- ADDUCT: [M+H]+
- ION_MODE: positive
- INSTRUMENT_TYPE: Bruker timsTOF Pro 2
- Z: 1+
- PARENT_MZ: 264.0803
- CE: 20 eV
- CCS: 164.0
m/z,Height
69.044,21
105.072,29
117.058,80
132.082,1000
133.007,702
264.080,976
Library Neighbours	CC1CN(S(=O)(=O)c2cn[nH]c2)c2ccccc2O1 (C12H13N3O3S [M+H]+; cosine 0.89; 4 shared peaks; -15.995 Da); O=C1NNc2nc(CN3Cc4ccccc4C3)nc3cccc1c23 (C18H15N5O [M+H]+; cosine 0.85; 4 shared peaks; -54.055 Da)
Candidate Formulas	C12H13N3O2S (+0.7 ppm), C7H16F2NO5P (-1.5 ppm), C7H14ClN7S (+3.9 ppm); 30 CHNOPSFCl formulas within 10 ppm
Formula	C12H13N3O2S
Smiles	Cc1cccc2c1CCN2S(=O)(=O)c1cn[nH]c1
